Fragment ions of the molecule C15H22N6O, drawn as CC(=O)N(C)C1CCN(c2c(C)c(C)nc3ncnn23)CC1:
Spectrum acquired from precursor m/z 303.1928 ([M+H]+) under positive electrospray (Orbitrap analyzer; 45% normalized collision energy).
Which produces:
m/z 176.0939 | rel 100 | ann C8H10N5+; m/z 140.1073 | rel 94 | ann C8H14NO+; m/z 70.0652 | rel 56 | ann C4H8N+; m/z 112.0758 | rel 33 | ann C6H10NO+; m/z 230.1400 | rel 25 | ann C12H16N5+
